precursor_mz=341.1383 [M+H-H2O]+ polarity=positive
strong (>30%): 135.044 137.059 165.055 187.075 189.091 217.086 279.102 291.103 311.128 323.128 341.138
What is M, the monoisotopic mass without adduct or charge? 358.1416. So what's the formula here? C20H22O6. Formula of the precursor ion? C20H21O5+. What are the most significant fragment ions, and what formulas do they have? 323.128 C20H19O4+, 137.059 C8H9O2+, 135.044 C8H7O2+. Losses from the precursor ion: H2O (water) to 323.128. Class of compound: Fatty acid esters. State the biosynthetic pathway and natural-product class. Terpenoids; Sesquiterpenoids; Guaiane sesquiterpenoids. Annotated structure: C=C1C(=O)OC2C3C(C)=CC(=O)C3=C(C)C(OC(=O)C(C)=CC)C(O)C12. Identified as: Deoxypumilin. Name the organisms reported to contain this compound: Blainvillea acmella. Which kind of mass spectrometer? Orbitrap ID-X. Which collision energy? NCE 20.
